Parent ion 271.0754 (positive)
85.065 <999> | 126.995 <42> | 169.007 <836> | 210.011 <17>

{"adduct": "[M+H]+", "formula": "C11H14N2O4S", "rdbe": "6", "smiles": "COC1CC(OC(=O)c2csc(NC(C)=O)n2)C1", "name": "3-methoxycyclobutyl 2-acetamido-1,3-thiazole-4-carboxylate", "instrument": "Bruker timsTOF Pro 2", "collision_energy": "20 eV", "ccs": "161.3"}
